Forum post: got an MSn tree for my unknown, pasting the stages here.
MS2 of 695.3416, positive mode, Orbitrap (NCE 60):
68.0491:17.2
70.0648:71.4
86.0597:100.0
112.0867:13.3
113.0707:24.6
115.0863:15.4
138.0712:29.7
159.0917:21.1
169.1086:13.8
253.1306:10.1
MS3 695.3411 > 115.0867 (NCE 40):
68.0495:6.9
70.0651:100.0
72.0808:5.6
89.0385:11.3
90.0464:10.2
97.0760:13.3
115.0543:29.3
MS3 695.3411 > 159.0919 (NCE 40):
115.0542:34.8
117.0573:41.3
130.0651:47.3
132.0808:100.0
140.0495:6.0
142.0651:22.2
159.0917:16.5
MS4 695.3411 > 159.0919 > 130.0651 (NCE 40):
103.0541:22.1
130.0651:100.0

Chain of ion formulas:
C33H44FN10O6+ -(C28H33FN8O5)-> C5H11N2O+
C33H44FN10O6+ -(C23H33FN8O6)-> C10H11N2+ -(CH3N)-> C9H8N+
adduct	[M+H]+
formula	C33H43FN10O6
smiles	NC(=O)C(Cc1c[nH]c2ccccc12)NC(=O)CNC(=O)C(CCCN=C(N)N)NC(=O)C1CC(O)CN1C(=O)C(N)Cc1ccc(F)cc1
name	Nemifitide
